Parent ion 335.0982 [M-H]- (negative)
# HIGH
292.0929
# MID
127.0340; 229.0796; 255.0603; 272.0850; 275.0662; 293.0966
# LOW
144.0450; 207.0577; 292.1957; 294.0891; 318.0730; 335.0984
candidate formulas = C15H17FN4O2S (-0.4 ppm), C13H22FN2O3PS (-5.4 ppm), C11H18F5N2O2P (+8.5 ppm), C10H15ClF2N8O (+8.7 ppm), C9H15F2N8O2P (+9.3 ppm); 81 CHNOPSFCl formulas within 10 ppm
formula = C15H17FN4O2S
smiles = Cc1nc(NC(=O)CC(NC(N)=O)c2ccccc2F)sc1C
instrument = Bruker timsTOF Pro 2
collision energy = 20 eV
ccs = 179.9
